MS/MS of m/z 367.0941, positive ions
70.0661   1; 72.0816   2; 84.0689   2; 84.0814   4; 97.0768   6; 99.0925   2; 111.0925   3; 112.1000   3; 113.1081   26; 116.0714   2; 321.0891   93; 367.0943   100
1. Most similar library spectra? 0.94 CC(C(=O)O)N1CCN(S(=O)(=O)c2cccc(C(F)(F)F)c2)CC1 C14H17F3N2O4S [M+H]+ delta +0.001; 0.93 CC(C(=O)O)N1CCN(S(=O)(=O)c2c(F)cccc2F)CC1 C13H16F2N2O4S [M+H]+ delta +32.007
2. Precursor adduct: [M+H]+
3. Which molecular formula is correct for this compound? C14H17F3N2O4S
4. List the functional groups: carboxylic acid, tertiary amine, sulfonamide, benzene ring, piperazine, trifluoromethyl
5. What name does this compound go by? 2-{4-[4-(trifluoromethyl)benzenesulfonyl]piperazin-1-yl}propanoic acid
6. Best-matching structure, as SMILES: O=S(=O)(c1ccc(C(F)(F)F)cc1)N1CCN(C(C)C(=O)O)CC1
7. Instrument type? Bruker timsTOF Pro 2
8. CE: stepped 20/40/60 eV
9. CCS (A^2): 180.5
